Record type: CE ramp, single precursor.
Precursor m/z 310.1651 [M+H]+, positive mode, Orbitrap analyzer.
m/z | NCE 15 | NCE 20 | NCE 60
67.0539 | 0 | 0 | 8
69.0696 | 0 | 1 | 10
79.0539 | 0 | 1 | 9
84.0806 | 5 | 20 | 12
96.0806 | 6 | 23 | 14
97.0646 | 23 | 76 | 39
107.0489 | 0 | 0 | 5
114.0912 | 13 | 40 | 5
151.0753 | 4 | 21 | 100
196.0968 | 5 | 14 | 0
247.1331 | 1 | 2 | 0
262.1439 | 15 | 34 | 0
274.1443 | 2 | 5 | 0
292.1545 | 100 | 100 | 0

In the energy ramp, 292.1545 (C16H22NO4+) starts as the base peak and 151.0753 (C9H11O2+) ends as it.
What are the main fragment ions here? 292.1545 C16H22NO4+, 262.1439 C15H20NO3+, 196.0968 C10H14NO3+, 151.0753 C9H11O2+, 114.0912 C6H12NO+, 97.0646 C6H9O+, 96.0806 C6H10N+, 84.0806 C5H10N+
Determine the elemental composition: C16H23NO5
Assigned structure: COc1ccc(CC(=O)NCC2(O)CCOCC2)cc1OC
